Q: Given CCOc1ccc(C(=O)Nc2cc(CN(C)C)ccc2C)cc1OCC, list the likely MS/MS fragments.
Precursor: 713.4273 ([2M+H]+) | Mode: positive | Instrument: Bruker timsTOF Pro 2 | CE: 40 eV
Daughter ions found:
 Peak m/z intensity       Ion
  193.087      0.13 C11H13O3+
  284.128      0.04 C17H18NO3+
  312.159      0.41 C19H22NO3+
  357.217      1.00 C21H29N2O3+
CCS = 269.1
